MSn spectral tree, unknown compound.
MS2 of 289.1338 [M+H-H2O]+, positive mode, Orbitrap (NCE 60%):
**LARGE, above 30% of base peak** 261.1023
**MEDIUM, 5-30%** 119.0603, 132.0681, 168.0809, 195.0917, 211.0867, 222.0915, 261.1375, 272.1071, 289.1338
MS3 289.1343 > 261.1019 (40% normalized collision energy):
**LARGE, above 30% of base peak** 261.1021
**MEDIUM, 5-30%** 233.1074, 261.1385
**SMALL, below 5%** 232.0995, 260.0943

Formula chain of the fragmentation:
C19H17N2O+ -(C2H4)-> C17H13N2O+
Based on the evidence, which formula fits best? C19H18N2O2
Translate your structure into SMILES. Nc1ccccc1NC1=C2C(=O)c3ccccc3OC2CCC1
